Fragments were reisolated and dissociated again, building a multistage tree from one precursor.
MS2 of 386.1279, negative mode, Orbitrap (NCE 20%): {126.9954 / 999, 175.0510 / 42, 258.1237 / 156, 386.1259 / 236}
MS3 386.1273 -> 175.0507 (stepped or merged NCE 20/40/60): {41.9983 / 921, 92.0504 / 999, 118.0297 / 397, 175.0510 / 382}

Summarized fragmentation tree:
C20H21ClN3O3- -(C11H14ClNO)-> C9H7N2O2-
By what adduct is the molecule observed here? [M-H]-. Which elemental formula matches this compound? C20H22ClN3O3. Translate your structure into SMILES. CNC(=O)c1cccc(NC(=O)N2CCC(Oc3ccccc3Cl)CC2)c1.
